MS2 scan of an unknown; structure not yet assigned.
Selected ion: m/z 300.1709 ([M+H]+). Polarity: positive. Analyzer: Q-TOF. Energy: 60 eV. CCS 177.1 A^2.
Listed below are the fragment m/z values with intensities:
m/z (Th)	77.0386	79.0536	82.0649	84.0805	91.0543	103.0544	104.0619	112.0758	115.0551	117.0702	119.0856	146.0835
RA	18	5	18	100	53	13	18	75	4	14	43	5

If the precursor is [M+H]+, then M = 300.1709 - 1.0073 = 299.1636 Da.
With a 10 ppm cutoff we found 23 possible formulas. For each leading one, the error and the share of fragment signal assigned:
C17H21N3O2 +0.8 ppm, 100%
C14H22FN3O3 -3.0 ppm, 100%
C15H26NO3P -4.7 ppm, 98%
C10H18FN9O +6.0 ppm, 100%
Fragment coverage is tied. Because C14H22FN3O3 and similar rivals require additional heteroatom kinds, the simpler C17H21N3O2 is chosen (+0.8 ppm; RDBE 9).
Observed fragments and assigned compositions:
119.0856 C9H11+, loss of C8H11N3O2
112.0758 C6H10NO+, loss of C11H12N2O
104.0619 C8H8+, loss of C9H14N3O2
91.0543 C7H7+, loss of C10H15N3O2; benzyl/tropylium
84.0805 C5H10N+, loss of C12H12N2O2; tetrahydropyridinium (piperidine type)
82.0649 C5H8N+, loss of C12H14N2O2
77.0386 C6H5+, loss of C11H17N3O2; phenyl
In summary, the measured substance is Cc1cc(C)cc(Cc2noc(C3CCCC(=O)N3C)n2)c1, of composition C17H21N3O2.
